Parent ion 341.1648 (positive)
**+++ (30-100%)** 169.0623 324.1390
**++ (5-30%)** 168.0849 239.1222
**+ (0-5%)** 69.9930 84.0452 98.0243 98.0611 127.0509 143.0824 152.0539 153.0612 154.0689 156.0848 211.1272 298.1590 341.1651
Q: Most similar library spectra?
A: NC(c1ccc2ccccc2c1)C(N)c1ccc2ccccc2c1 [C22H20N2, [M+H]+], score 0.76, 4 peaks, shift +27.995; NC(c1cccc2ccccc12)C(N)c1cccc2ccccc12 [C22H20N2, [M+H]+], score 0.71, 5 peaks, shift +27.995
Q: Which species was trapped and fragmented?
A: [M+H]+
Q: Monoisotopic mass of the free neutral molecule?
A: 340.1569
Q: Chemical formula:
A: C15H24N4O3S
Q: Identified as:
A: {3-[2-(4-tert-butyl-1,3-thiazol-2-yl)morpholin-4-yl]propanoyl}urea
Q: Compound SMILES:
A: O=C(N)NC(=O)CCN1CCOC(c2nc(C(C)(C)C)cs2)C1
Q: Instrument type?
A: Bruker timsTOF Pro 2
Q: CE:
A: stepped 20/40/60 eV
Q: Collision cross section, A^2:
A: 176.1
